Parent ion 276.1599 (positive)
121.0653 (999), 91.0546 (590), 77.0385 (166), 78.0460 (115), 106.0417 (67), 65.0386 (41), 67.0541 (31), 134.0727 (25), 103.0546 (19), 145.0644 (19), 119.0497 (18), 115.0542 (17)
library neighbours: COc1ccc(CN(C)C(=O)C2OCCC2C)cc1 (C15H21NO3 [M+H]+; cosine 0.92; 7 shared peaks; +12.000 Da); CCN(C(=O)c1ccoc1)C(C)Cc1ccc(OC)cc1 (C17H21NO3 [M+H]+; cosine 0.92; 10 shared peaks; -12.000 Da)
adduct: [M+H]+
neutral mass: 275.1521
formula: C16H21NO3
precursor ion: C16H22NO3+
rdbe: 7
smiles: COc1cccc(C2(C(=O)N3CC(O)C3)CCCC2)c1
instrument: Bruker timsTOF Pro 2
collision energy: 60 eV
ccs: 165.0
